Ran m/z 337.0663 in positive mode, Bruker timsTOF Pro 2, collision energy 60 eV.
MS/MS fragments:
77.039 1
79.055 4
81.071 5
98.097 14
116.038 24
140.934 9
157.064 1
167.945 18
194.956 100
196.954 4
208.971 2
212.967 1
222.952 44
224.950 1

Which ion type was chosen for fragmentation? [M+H]+
What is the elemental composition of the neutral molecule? C14H17BrN4O
Proposed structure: C1CCCN(C(=O)c2cc(Br)cc3[nH]cnc23)C1CN
